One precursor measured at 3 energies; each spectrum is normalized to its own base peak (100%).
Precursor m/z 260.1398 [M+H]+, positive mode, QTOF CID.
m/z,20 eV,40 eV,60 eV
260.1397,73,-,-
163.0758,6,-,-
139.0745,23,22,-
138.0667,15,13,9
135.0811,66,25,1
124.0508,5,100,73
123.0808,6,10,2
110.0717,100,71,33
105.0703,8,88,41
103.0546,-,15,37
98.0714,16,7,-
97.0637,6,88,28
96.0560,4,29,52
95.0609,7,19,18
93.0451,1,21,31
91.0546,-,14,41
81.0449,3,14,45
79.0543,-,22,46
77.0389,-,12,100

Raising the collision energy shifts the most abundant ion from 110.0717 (C5H8N3+) to 77.0389 (C6H5+).
{"fragments": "138.0667 C6H8N3O+; 135.0811 C9H11O+; 124.0508 C5H6N3O+; 110.0717 C5H8N3+; 105.0703 C8H9+; 103.0546 C8H7+; 98.0714 C4H8N3+; 96.0560 C4H6N3+", "formula": "C14H17N3O2", "smiles": "Cc1cc(C)cc(OCC(=O)Nc2c[nH]nc2C)c1"}
